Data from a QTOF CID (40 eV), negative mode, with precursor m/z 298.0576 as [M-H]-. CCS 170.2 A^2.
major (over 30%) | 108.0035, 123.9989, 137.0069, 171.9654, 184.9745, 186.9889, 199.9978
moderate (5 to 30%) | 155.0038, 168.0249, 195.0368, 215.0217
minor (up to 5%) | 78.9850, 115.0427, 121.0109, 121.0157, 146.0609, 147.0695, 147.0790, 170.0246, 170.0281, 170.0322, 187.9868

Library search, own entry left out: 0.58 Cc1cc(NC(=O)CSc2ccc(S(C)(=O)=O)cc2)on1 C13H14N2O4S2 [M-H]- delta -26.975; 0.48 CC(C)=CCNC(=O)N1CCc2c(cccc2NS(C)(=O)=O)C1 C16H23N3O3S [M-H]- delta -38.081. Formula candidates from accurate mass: C13H17NO3S2 (-0.4 ppm), C11H17ClF2NO2P (-1.6 ppm), C11H14N3O5P (-7.5 ppm); 44 CHNOPSFCl formulas within 10 ppm. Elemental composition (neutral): C13H17NO3S2. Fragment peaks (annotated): 186.9889 C7H7O2S2-, 137.0069 C7H5OS-, 123.9989 C6H4OS-. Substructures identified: amide; sulfone; thioether; benzene ring. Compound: 2-[(4-methanesulfonylphenyl)sulfanyl]-N-(prop-2-en-1-yl)propanamide. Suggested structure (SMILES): C=CCNC(=O)C(C)Sc1ccc(S(C)(=O)=O)cc1.
